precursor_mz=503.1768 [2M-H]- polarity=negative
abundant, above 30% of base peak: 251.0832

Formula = C12H13FN2O3
Fragments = 251.0832 C12H12FN2O3-
Rdbe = 7
Instrument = Bruker timsTOF Pro 2
Collision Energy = 20 eV
